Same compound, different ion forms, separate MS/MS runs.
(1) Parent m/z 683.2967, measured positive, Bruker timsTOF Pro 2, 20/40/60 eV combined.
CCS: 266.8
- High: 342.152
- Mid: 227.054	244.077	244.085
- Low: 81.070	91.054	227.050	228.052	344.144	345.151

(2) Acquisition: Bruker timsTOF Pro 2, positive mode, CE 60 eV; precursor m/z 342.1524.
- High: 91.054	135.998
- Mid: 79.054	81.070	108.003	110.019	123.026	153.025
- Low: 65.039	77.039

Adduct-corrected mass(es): 341.1447 from 683.2967 as [2M+H]+; 341.1451 from 342.1524 as [M+H]+.
So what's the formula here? C20H23NO2S. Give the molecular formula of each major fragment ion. from the [M+H]+ precursor, 153.025 C7H7NOS+; 135.998 C7H4OS+; 110.019 C6H6S+; 91.054 C7H7+; 81.070 C6H9+. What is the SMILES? O=C(NC1CCC(O)CC1)c1ccc(SCc2ccccc2)cc1.
